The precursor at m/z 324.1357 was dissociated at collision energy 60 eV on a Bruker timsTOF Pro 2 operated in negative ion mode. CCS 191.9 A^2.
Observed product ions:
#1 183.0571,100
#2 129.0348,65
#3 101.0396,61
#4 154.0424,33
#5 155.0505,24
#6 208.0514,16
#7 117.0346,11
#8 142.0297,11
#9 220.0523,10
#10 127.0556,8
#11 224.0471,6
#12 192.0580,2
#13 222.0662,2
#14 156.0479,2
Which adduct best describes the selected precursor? [M-H]-
Determine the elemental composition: C18H19N3O3
What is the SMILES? O=C(NCC1(CCO)CC1)c1c[nH]nc1-c1cc2ccccc2o1
